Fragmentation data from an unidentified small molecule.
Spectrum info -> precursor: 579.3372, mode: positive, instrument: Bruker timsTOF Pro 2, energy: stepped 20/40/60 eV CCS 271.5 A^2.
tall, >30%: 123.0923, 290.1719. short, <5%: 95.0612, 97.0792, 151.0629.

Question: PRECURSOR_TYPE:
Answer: [2M+H]+
Question: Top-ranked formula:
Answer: C13H19N7O
Question: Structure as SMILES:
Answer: CCn1ccnc1C(C)NC(=O)c1nc2n(n1)CCCN2
